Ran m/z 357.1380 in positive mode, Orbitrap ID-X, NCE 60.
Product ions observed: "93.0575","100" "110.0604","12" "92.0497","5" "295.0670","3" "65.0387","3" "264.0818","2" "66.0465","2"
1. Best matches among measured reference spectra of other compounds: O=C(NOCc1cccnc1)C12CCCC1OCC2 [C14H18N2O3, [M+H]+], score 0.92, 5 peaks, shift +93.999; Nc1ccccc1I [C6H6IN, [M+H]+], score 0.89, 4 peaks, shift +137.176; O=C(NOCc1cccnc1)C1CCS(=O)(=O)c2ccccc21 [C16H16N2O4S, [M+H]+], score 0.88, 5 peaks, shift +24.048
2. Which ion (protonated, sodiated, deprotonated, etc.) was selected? [M+H]+
3. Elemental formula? C18H20N4O2S
4. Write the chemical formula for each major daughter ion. 93.0575 C6H7N+; 92.0497 C6H6N+
5. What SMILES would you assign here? Cn1c(=O)n(C)c(=O)c2c(SCc3ccccn3)c(CCC)cnc21
